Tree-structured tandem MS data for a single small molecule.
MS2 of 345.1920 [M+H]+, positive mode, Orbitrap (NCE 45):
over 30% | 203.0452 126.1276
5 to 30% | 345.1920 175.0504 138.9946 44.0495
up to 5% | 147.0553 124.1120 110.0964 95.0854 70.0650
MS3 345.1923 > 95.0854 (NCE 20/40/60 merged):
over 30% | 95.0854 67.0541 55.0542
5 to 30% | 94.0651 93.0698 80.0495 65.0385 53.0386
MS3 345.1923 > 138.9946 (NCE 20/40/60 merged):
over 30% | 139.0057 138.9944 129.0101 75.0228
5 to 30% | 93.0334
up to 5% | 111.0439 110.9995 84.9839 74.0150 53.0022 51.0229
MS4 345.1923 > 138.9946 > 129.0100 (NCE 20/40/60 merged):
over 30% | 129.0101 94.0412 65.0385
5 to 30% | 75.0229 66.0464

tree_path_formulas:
C18H25N4O3+ -(C11H14N4O3)-> C7H11+
{"formula": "C18H24N4O3", "smiles": "C(CC1CCN(C)CC1)NC(=O)c1ccc2c(c1)NC(=O)CNC2=O", "name": "N-[2-(1-methylpiperidin-4-yl)ethyl]-2,5-dioxo-2,3,4,5-tetrahydro-1H-1,4-benzodiazepine-8-carboxamide"}
